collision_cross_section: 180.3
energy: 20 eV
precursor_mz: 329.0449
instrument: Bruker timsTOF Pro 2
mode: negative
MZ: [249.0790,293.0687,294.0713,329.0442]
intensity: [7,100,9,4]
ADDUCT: [M-H]-
CANDIDATE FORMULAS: C15H11ClN4O3 (+0.6 ppm), C15H14Cl2F2N2 (+6.0 ppm), C10H13F3N2O5S (+7.4 ppm); 105 CHNOPSFCl formulas within 10 ppm
FORMULA: C15H11ClN4O3
FRAGMENTS: 293.0687 C15H9N4O3-, 249.0790 C14H9N4O-
NEUTRAL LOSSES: ClH (hydrogen chloride) to 293.0687
SMILES: Cn1cnc(C=C(Cl)c2nc3cc(C(=O)O)ccc3c(=O)[nH]2)c1
